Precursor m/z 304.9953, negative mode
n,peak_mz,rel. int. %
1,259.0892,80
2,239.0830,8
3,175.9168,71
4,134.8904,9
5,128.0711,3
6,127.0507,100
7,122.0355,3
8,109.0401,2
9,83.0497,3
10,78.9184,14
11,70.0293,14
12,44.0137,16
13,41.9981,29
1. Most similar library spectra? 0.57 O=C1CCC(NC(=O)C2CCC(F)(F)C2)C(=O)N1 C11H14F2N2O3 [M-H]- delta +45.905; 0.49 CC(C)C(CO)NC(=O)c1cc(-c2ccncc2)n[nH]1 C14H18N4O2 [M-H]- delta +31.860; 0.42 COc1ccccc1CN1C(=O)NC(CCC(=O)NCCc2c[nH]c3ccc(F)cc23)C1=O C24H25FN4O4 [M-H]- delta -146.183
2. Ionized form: [M-H]-
3. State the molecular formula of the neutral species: C10H15BrN2O2S
4. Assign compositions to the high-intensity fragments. 175.9168 C4H3BrNS-, 78.9184 Br-, 70.0293 C3H4NO-, 44.0137 CH2NO-, 41.9981 CNO-
5. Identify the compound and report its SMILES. Cc1nsc(Br)c1C(=O)NC(C)CC(C)O
6. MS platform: Orbitrap ID-X
7. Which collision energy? 30% (normalized)
